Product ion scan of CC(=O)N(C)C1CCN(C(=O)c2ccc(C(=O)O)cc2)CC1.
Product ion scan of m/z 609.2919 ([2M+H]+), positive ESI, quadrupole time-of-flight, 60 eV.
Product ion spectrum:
{"mz": [139.1233,149.0241,178.0506,232.0978,263.1395,305.1490],
 "RelativeIntensity": [0.037,1.000,0.045,0.583,0.090,0.079],
 "annotation": ["C8H15N2+","C8H5O3+","C9H8NO3+","C13H14NO3+","C14H19N2O3+","C16H21N2O4+"]}
CCS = 239.9
